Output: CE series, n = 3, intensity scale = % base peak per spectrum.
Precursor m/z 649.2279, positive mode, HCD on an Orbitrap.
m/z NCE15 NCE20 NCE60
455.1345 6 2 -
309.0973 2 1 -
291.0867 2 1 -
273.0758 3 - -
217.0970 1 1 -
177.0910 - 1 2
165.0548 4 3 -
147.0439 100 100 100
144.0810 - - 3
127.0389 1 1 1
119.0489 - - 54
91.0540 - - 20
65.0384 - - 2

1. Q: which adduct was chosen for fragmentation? [M+H]+
2. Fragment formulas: 147.0439 C9H7O2+; 119.0489 C8H7O+; 91.0540 C7H7+
3. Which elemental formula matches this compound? C35H36O12
4. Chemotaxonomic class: Phenylpropanoids and polyketides > Cinnamic acids and derivatives > Hydroxycinnamic acids and derivatives
5. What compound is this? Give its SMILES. CC1CC(OC2OC(COC(=O)C=Cc3ccc(O)cc3)C(OC(=O)C=Cc3ccc(O)cc3)C(O)C2O)Cc2cc(O)cc(O)c21
6. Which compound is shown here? feroxin B
